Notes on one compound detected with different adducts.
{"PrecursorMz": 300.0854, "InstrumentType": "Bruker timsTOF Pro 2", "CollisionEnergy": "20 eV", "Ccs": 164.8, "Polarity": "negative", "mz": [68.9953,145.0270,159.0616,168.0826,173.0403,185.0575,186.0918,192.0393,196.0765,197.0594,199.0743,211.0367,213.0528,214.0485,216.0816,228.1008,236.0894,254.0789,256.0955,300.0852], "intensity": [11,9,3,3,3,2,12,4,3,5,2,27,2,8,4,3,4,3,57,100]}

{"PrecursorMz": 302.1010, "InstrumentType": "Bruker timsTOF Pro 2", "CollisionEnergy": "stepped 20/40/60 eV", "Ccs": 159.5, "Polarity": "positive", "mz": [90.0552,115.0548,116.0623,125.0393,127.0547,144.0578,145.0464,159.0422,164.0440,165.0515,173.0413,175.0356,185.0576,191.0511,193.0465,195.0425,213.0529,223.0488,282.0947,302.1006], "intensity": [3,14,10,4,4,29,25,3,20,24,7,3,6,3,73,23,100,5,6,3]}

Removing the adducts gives 301.0927 from 300.0854 as [M-H]-, 301.0937 from 302.1010 as [M+H]+.
Formula	C14H14F3NO3
Fragments	from the [M-H]- precursor, 256.0955 C13H13F3NO-; 197.0594 C11H8F3-; 186.0918 C12H12NO-; 145.0270 C7H4F3-; 68.9953 CF3-
Name	2-(N-methyl-1-{2-[2-(trifluoromethyl)phenyl]cyclopropyl}formamido)acetic acid
Smiles	OC(=O)CN(C)C(=O)C1CC1c1ccccc1C(F)(F)F
